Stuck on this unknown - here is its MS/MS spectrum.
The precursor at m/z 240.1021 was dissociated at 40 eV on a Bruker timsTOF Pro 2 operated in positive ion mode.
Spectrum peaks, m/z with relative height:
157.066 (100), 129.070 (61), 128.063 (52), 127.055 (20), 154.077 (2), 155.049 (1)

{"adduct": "[M+H-NH3]+", "formula": "C15H16N2O2", "smiles": "NC(=O)C1(NC(=O)c2ccc3c(c2)CCC=C3)CC1"}
